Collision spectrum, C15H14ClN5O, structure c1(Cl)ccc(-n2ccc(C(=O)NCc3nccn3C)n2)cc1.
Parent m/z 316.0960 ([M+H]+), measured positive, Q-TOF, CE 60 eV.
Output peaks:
m/z          Int.         Ion
--------------------------------------
83.0605      3            C4H7N2+
95.0609      100          C5H7N2+
110.9998     4            C6H4Cl+
114.0346     7
115.0418     6
141.0453     5            C9H5N2+
142.0533     43           C9H6N2+
150.0118     3
205.0170     15           C10H6ClN2O+
